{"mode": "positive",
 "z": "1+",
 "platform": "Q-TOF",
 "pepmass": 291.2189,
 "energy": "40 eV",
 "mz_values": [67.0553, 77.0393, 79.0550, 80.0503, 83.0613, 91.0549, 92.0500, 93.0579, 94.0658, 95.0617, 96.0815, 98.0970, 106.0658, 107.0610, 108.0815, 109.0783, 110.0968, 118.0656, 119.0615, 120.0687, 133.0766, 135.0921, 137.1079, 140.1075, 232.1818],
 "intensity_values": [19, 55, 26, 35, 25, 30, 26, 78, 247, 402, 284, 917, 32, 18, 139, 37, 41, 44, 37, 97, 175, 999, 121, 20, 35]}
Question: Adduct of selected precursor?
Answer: [M+H]+
Question: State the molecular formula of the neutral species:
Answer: C16H26N4O
Question: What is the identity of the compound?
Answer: 1-(4-{[2-(1-methyl-1H-pyrazol-4-yl)pyrrolidin-1-yl]methyl}piperidin-1-yl)ethan-1-one
Question: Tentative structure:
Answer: CC(=O)N1CCC(CN2CCCC2c2cnn(C)c2)CC1
